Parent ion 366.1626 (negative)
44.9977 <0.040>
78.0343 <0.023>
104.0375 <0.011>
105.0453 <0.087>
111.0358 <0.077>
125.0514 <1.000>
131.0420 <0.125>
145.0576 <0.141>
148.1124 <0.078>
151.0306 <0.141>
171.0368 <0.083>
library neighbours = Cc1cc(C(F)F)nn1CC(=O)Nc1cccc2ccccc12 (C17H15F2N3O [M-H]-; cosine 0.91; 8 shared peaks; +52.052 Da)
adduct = [M+HCOO]-
formula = C17H21F2N3O
groups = amide; benzene ring; pyrazole
smiles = CCC(C)c1ccc(NC(=O)Cn2nc(C(F)F)cc2C)cc1
instrument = Orbitrap ID-X
collision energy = 60% (normalized)
